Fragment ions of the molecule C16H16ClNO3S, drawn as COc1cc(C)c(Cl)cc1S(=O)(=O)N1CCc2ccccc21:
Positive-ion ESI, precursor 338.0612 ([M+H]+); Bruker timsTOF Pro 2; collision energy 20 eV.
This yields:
1) 118.065/0.27
2) 119.073/1.00
3) 134.060/0.13
4) 182.027/0.24
5) 338.062/0.12
